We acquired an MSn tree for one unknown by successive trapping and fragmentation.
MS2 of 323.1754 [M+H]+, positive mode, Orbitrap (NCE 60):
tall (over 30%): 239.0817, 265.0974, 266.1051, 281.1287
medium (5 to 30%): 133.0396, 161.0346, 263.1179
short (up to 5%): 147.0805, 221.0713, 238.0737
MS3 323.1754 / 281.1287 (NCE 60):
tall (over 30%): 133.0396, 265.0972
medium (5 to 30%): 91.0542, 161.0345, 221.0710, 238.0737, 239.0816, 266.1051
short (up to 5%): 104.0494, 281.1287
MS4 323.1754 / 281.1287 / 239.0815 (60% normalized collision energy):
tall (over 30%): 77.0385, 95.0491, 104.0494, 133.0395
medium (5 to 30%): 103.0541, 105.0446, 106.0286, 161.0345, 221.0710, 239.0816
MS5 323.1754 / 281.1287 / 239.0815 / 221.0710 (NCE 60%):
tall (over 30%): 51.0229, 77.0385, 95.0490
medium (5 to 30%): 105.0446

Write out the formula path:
C20H23N2O2+, minus C3H6 gives C17H17N2O2+, minus C3H6 gives C14H11N2O2+, minus H2O gives C14H9N2O+
- Proposed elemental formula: C20H22N2O2
- Output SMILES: CC(C)c1ccc(-c2nc(=O)n(C(C)C)c3ccc(O)cc23)cc1
